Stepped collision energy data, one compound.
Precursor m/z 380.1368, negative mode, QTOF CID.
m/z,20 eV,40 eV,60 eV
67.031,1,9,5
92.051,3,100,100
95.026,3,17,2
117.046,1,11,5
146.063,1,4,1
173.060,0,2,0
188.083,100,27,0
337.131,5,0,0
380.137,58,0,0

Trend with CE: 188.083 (C10H10N3O-) dominant early, 92.051 (C6H6N-) dominant late.
adduct	[M-H]-
fragments	188.083 C10H10N3O-; 117.046 C7H5N2-; 95.026 C4H3N2O-; 92.051 C6H6N-
formula	C19H19N5O4
smiles	CC1NC(C(=O)Nc2cccc(OCC(N)=O)c2)=NN(c2ccccc2)C1=O
